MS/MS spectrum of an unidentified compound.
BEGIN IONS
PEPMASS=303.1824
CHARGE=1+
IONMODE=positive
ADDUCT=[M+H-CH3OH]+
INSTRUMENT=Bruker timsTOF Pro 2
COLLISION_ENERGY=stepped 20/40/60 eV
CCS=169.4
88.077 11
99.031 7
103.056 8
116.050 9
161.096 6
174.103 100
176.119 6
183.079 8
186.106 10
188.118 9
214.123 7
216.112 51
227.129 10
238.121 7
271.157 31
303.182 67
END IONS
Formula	C17H26N4O3
Smiles	COC(OC)C(C)NC(=O)CCc1c(C)nc2cc(C)nn2c1C
